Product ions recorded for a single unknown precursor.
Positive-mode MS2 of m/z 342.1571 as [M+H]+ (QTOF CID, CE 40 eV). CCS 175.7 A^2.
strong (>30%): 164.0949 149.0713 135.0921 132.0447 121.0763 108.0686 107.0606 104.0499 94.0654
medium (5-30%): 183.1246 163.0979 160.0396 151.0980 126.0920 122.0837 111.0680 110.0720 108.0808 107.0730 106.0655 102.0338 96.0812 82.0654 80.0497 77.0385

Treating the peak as [M+H]+ leaves a neutral of 342.1571 - 1.0073 = 341.1498 Da.
Q: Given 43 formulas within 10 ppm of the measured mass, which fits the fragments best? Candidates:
C14H20FN5O4 -0.3 ppm, 100%
C17H19N5O3 +3.0 ppm, 100%
C12H20ClN9O +5.5 ppm, 100%
C11H20N9O2P +6.1 ppm, 100%
Fragment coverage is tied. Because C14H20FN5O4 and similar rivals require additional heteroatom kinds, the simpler C17H19N5O3 is chosen (+3.0 ppm; RDBE 11).
Interpretation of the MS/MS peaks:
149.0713 C8H9N2O+, loss of C9H11N3O2
132.0447 C8H6NO+, loss of C9H14N4O2
121.0763 C7H9N2+, loss of C10H11N3O3
108.0686 C6H8N2+, loss of C11H12N3O3
107.0606 C6H7N2+, loss of C11H13N3O3
104.0499 C7H6N+, loss of C10H14N4O3
94.0654 C6H8N+, loss of C11H12N4O3
The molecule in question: 2-{2-[(3S,4S)-3-methoxy-4-(1-methyl-1H-1,2,3-triazol-4-yl)pyrrolidin-1-yl]-2-oxoethoxy}benzonitrile (C17H19N5O3), SMILES COC1CN(C(=O)COc2ccccc2C#N)CC1c1cn(C)nn1.
